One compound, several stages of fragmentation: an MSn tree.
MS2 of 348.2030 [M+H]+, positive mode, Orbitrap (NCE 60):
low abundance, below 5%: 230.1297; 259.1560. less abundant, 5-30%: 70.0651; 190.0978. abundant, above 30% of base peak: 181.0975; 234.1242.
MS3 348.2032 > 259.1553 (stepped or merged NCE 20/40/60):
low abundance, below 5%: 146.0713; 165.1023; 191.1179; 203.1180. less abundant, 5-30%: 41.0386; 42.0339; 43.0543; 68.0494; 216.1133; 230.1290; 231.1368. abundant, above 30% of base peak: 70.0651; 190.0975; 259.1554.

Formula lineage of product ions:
C17H26N5O3+ -(C3H7NO2)-> C14H19N4O+
Provide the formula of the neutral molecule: C17H25N5O3. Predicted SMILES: O1CCN(c2ccnc(C(=O)N3CCN(C(=O)NCC)CC3)c2)CC1.
